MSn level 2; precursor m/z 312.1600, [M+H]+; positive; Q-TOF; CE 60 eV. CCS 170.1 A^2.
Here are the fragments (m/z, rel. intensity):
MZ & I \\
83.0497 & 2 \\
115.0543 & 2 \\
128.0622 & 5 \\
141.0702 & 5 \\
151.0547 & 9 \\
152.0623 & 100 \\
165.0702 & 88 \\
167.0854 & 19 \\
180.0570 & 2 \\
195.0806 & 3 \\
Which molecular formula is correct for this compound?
C19H21NO3
Proposed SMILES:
Cc1ccccc1-c1ccccc1C(=O)NC1CCOCC1O
